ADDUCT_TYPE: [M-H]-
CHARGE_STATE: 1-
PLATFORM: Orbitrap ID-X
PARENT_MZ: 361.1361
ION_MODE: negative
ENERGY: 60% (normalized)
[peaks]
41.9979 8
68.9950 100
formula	C14H20F6N2O2
smiles	CC1(C)CC(NC(=O)C(F)(F)F)CC(C)(CNC(=O)C(F)(F)F)C1
name	2,2,2-trifluoro-N-({1,3,3-trimethyl-5-[(trifluoroacetyl)amino]cyclohexyl}methyl)acetamide
